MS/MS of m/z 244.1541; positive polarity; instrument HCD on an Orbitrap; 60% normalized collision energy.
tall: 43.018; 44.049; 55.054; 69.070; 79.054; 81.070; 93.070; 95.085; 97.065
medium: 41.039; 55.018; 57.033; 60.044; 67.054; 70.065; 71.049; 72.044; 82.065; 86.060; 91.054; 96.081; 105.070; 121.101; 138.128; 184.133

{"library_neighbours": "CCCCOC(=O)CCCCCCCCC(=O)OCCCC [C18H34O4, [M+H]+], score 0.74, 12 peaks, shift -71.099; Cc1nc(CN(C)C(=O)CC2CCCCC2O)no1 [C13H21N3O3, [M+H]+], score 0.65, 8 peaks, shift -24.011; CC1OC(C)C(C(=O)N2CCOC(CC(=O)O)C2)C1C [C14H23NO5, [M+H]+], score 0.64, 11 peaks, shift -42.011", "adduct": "[M+H]+", "formula": "C12H21NO4", "fragments": "93.070 C7H9+; 81.070 C6H9+; 69.070 C5H9+; 44.049 C2H6N+; 43.018 C2H3O+", "smiles": "C(C)(=O)NC(C)C(=O)CCCCC(C)C(=O)O"}
